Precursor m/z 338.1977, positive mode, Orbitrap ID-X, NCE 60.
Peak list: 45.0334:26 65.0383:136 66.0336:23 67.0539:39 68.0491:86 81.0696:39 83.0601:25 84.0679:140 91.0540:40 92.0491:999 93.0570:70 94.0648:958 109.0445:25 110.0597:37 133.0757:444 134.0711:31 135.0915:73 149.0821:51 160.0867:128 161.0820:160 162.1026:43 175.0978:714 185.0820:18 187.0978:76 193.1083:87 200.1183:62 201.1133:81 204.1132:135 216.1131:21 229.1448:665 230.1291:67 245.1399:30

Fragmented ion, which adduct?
[M+H]+
Exact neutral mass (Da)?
337.1903
Assign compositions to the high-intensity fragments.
229.1448 C13H17N4+; 175.0978 C9H11N4+; 133.0757 C8H9N2+; 94.0648 C6H8N+; 92.0491 C6H6N+
Give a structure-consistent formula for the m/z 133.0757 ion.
C8H9N2+
Precursor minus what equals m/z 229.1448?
C6H7NO
Deduce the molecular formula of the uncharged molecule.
C19H23N5O
Sum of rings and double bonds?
11
Any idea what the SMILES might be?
Cc1cc(C(=O)N2CCN(Cc3cccnc3)CC2)nc(C2CC2)n1
